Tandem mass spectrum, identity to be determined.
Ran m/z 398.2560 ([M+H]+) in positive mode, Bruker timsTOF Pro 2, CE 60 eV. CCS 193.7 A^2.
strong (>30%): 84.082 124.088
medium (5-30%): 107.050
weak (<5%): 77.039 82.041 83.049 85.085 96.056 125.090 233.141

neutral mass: 397.2478
precursor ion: C22H32N5O2+
fragments: 124.088 C6H10N3+; 107.050 C7H7O+; 84.082 C5H10N+; 82.041 C3H4N3+
diagnostic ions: 84.082 = tetrahydropyridinium (piperidine type)
formula: C22H31N5O2
rdbe: 10
groups: urea; benzene ring; piperidine
smiles: CC(C)Oc1ccccc1CNC(=O)N1CCCCC1c1nnc2n1CCCC2
